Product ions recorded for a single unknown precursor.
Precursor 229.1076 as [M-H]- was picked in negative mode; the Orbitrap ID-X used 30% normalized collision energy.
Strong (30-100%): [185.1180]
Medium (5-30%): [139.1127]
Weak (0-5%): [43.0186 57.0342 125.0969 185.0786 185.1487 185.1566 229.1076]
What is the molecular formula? C11H18O5. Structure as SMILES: C=C(C(=O)O)C(CCCCCCO)C(=O)O.
